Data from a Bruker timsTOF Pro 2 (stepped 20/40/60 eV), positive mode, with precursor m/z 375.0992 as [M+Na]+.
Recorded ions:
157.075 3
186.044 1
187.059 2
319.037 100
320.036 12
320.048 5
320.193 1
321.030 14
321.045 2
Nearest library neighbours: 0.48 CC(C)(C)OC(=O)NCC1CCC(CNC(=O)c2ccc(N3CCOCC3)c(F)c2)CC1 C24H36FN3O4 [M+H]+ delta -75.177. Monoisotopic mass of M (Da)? 352.1093. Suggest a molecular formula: C16H20N2O5S. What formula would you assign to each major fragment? 319.037 C12H12N2NaO5S+. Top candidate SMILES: C(C)(C)(C)OC(=O)CSc1nnc(-c2cc(OC)cc(OC)c2)o1.
